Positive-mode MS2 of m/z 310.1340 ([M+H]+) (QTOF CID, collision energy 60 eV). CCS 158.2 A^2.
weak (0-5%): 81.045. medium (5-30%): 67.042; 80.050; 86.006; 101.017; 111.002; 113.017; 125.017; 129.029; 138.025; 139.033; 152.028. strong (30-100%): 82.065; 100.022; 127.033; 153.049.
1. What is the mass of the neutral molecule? 309.1259
2. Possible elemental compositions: C13H19N5O2S (+2.5 ppm), C12H21ClFN3O3 (+3.8 ppm), C12H23NO6S (+6.8 ppm), C14H20N3O3P (+8.1 ppm), C13H16FN5O3 (+9.7 ppm); 34 CHNOPSFCl formulas within 10 ppm
3. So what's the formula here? C13H19N5O2S
4. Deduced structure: COCCc1noc(CN2CCN(c3nccs3)CC2)n1
